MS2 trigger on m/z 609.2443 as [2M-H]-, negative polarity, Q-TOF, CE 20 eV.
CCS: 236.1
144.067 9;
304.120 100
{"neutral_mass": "305.1263", "formula": "C16H19NO5", "groups": "carboxylic acid; amide; benzene ring; morpholine", "smiles": "O=C(O)CC1COCCN1C(=O)C1CCOc2ccccc21", "name": "2-[4-(3,4-dihydro-2H-1-benzopyran-4-carbonyl)morpholin-3-yl]acetic acid"}
